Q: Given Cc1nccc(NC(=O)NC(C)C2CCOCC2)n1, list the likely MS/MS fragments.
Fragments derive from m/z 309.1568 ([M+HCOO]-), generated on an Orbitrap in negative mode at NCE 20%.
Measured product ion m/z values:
peaks = {44.998: 12, 108.057: (100, "C5H6N3-"), 263.151: (57, "C13H19N4O2-")}
